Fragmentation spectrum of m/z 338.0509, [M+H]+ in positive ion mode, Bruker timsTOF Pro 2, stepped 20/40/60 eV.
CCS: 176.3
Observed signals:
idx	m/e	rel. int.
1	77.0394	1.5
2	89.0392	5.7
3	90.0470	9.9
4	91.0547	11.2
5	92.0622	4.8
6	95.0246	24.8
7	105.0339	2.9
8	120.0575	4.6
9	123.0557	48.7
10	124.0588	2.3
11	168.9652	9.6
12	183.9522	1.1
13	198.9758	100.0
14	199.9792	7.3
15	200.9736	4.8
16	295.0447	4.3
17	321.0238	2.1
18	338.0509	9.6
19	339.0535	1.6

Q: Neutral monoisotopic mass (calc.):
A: 337.0426
Q: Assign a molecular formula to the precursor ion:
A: C14H17BrN3O2+
Q: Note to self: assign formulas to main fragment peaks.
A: 198.9758 C8H8BrO+, 123.0557 C6H7N2O+, 95.0246 C4H3N2O+, 91.0547 C7H7+, 90.0470 C7H6+
Q: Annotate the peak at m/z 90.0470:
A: C7H6+
Q: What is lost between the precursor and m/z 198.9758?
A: C6H9N3O
Q: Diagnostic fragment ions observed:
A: 91.0547 = benzyl/tropylium
Q: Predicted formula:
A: C14H16BrN3O2
Q: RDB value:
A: 8
Q: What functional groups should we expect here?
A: amide; methoxy; benzene ring; pyrazole; aryl bromide
Q: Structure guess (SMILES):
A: CCn1ccc(C(=O)NCc2cc(Br)cc(OC)c2)n1
